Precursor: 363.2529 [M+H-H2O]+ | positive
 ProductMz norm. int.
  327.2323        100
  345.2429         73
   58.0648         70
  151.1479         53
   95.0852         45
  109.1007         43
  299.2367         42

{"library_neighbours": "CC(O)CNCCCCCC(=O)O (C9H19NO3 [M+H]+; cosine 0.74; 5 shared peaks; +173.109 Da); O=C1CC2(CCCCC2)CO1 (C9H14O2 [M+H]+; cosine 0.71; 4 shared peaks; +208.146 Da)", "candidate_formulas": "C22H36O5 (-0.2 ppm), C15H36N6O3S (-2.0 ppm), C23H40S2 (-2.5 ppm), C23H32N4O (-3.7 ppm); 14 CHNOPSFCl formulas within 5 ppm", "formula": "C22H36O5", "name": "Limaprost", "smiles": "CCCCC(C)CC(O)C=CC1C(O)CC(=O)C1CCCCC=CC(=O)O", "instrument": "Orbitrap ID-X", "collision_energy": "NCE 15%"}
